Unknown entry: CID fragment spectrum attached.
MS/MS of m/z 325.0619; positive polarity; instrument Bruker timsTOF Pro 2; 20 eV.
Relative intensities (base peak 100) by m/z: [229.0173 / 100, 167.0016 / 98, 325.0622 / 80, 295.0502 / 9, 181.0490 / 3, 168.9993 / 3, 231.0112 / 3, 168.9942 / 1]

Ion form [M+Na]+; neutral M computed as 325.0619 - 22.9892 = 302.0727.
Taking C15H14N2O3S from the 60 candidates at 10 ppm (+0.5 ppm error, RDBE 10).
Key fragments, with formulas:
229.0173 C10H8NNaO2S+, loss of C5H6NO
181.0490 C10H8NNaO+, loss of C5H6NO2S
167.0016 C5H6NNaO2S+, loss of C10H8NO
Structural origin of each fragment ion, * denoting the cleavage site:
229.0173 *S(=O)Cc1cc(-c2ccccc2)on1
181.0490 *Cc1cc(-c2ccccc2)on1
167.0016 *S(=O)Cc1cc(C)on1
Identification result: 3-{[(5-methyl-1,2-oxazol-3-yl)methanesulfinyl]methyl}-5-phenyl-1,2-oxazole (C15H14N2O3S) with SMILES Cc1cc(CS(=O)Cc2cc(-c3ccccc3)on2)no1.
